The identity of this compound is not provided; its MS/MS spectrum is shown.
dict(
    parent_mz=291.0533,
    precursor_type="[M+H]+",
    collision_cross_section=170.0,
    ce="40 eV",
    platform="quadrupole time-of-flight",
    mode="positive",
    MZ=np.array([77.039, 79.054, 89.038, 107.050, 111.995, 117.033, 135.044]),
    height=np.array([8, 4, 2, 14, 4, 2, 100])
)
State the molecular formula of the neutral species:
C14H11ClN2O3
Please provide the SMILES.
O=C(O)c1cccc(CNC(=O)c2ccc(Cl)cn2)c1
